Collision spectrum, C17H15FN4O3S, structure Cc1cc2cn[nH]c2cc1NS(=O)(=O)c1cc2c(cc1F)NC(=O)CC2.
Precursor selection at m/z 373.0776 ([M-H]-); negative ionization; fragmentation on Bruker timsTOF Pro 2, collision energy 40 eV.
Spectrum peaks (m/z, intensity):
high (>30%): 261.099, 325.066, 353.073, 289.110, 164.051
mid (5-30%): 296.064, 324.058, 219.093, 297.070, 247.099, 146.072, 144.047, 287.094, 274.086, 260.096, 288.101
